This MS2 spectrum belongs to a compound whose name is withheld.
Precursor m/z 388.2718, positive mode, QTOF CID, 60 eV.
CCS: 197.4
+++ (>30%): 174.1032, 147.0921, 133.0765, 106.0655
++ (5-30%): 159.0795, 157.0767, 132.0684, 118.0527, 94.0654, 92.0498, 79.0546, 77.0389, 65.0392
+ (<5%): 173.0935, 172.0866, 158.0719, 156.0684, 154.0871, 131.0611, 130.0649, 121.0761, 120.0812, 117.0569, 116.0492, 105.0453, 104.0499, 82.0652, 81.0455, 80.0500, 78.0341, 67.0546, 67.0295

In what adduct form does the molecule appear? [M+H]+. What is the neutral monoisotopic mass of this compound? 387.2634. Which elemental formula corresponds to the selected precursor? C21H34N5O2+. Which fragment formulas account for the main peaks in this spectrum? 174.1032 C10H12N3+; 147.0921 C9H11N2+; 106.0655 C7H8N+; 94.0654 C6H8N+; 92.0498 C6H6N+; 79.0546 C6H7+; 77.0389 C6H5+; 65.0392 C5H5+. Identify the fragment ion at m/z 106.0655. C7H8N+. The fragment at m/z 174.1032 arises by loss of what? C11H22N2O2. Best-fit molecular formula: C21H33N5O2. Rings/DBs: 8. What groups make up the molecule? secondary amine, tertiary amine, morpholine, pyrazole, pyrimidine. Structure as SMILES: n1c(C)cc2ncc(C(C)NCC3(N4CCOCC4)CC(OCC)C3)c(C)n12.
